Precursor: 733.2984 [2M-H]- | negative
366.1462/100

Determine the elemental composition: C20H21N3O4. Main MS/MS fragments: 366.1462 C20H20N3O4-. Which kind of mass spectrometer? Bruker timsTOF Pro 2. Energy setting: 40 eV. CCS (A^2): 257.0.
